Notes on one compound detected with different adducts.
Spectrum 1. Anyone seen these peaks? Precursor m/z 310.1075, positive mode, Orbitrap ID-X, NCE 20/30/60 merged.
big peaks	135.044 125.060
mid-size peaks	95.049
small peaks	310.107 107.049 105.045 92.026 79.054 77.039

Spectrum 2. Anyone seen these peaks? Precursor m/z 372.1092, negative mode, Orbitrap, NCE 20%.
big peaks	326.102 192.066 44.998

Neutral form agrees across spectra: 327.1108 from 310.1075 as [M+H-H2O]+, 327.1110 from 372.1092 as [M+HCOO]-.
FORMULA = C18H17NO5
FRAGMENTS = from the [M+H-H2O]+ precursor, 135.044 C8H7O2+; 107.049 C7H7O+; 95.049 C6H7O+; 92.026 C6H4O+; 77.039 C6H5+
SMILES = COc1cccc(C(=O)NCC(O)c2ccc(-c3ccco3)o2)c1
